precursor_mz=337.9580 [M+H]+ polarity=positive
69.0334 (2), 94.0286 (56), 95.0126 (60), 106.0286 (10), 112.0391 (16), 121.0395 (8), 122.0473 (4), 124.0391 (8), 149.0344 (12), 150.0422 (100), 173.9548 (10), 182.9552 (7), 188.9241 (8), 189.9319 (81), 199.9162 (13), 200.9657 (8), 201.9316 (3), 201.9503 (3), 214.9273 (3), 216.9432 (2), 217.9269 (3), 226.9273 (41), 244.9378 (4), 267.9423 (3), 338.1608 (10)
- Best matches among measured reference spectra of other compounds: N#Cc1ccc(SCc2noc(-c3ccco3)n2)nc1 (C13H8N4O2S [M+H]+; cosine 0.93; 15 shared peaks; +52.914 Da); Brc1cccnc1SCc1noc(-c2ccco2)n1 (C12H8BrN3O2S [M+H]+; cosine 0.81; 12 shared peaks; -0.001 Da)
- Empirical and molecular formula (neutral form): C12H8BrN3O2S
- Precursor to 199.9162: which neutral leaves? C6H6N2O2
- Which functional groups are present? thioether, pyridine, furan, aryl bromide
- Resolved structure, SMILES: c1(-c2nc(CSc3ccc(Br)cn3)no2)ccco1
- Which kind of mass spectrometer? Orbitrap ID-X
- CE: NCE 30%
